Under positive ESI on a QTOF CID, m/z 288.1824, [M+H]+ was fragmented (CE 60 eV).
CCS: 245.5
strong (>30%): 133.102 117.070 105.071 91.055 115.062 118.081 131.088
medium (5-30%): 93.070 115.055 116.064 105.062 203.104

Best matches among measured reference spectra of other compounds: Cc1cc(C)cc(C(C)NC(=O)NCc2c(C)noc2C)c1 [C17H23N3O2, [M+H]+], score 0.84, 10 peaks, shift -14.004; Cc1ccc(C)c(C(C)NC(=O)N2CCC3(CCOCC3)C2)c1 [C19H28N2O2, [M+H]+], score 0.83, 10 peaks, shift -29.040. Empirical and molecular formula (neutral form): C15H21N5O. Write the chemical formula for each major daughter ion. 133.102 C10H13+; 131.088 C10H11+; 117.070 C9H9+; 116.064 C9H8+; 115.055 C9H7+; 105.071 C8H9+; 93.070 C7H9+; 91.055 C7H7+. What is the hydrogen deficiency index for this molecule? 8. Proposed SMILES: Cc1c(C)cccc1C(C)NC(=O)N(C)Cc1nnc[nH]1.
